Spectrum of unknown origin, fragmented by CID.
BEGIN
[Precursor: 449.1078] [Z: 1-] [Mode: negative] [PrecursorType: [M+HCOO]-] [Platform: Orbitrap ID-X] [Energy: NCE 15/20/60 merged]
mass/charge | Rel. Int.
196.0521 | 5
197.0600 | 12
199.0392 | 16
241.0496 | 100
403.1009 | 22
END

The [M+HCOO]- assignment implies a neutral mass of 449.1078 - 44.9982 = 404.1096 Da.
For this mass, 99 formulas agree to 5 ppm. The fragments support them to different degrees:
C19H15F3N4O3 -0.1 ppm, 100%
C16H20Cl2F2N6 +0.3 ppm, 100%
C17H17F5N4S +0.5 ppm, 100%
C17H12N10O3 +0.5 ppm, 100%
C20H20O9 -2.8 ppm, 100%
Equal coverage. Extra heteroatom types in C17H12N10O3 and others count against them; C20H20O9 stands (-2.8 ppm, RDBE 11).
So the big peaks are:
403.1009 C20H19O9-, loss of formic acid from the adduct (CH2O2)
241.0496 C14H9O4-, loss of C7H12O7
197.0600 C13H9O2-, loss of C8H12O9
196.0521 C13H8O2-, loss of C8H13O9
Cleaved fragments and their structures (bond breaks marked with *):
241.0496 *Oc1cc(O)cc(-c2cc3ccc(O)cc3o2)c1
The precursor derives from MMGP (C20H20O9), SMILES OCC1OC(Oc2cc(O)cc(-c3cc4ccc(O)cc4o3)c2)C(O)C(O)C1O.
Biosynthetic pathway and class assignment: Shikimates and Phenylpropanoids > Isoflavonoids
